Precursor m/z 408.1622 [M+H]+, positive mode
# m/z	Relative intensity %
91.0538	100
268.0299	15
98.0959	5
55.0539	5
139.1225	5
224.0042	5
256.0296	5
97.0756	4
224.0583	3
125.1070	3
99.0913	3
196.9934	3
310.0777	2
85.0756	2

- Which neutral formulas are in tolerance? C19H26ClN5OS (+0.6 ppm), C22H27F2NS2 (-0.9 ppm), C16H21N7O6 (-1.0 ppm), C13H30FN3O6S2 (-2.7 ppm); 65 CHNOPSFCl formulas within 5 ppm
- Molecular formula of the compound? C19H26ClN5OS
- Precursor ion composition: C19H27ClN5OS+
- Which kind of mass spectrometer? Orbitrap ID-X
- Which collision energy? NCE 45
